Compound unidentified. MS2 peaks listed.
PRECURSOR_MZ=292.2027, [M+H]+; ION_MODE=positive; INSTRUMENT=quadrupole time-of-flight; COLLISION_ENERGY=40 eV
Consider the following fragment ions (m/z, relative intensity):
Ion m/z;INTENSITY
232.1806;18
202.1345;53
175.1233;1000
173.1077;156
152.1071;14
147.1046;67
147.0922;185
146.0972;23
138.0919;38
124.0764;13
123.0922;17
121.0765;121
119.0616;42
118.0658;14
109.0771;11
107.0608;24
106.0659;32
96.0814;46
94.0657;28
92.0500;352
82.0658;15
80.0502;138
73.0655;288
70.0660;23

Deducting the [M+H]+ adduct from the precursor gives 292.2027 - 1.0073 = 291.1954 Da.
Entry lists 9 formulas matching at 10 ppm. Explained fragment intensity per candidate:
C13H26FN3O3 -1.4 ppm, 16%
C16H25N3O2 +2.6 ppm, 100%
C14H30NO3P -3.1 ppm, 15%
C9H22FN9O +7.9 ppm, 73%
C11H23F2N7 -9.9 ppm, 16%
The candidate C16H25N3O2 wins on explained fragment intensity; error +2.6 ppm, RDBE 6.
Key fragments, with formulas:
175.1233 C11H15N2+, loss of C5H11NO2
173.1077 C11H13N2+, loss of C5H13NO2
147.0922 C9H11N2+, loss of C7H15NO2
121.0765 C7H9N2+, loss of C9H17NO2
92.0500 C6H6N+, loss of C10H20N2O2
80.0502 C5H6N+, loss of C11H20N2O2
73.0655 C4H9O+, loss of C12H17N3O
Observed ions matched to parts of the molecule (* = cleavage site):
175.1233 *C1CCN(Cc2ccncc2)CC1
173.1077 *C1CCN(Cc2ccncc2)CC1
92.0500 *Cc1ccncc1
80.0502 *c1ccncc1
What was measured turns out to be COC(C)(C)C(=O)NC1CCN(Cc2ccncc2)CC1, i.e. C16H25N3O2.
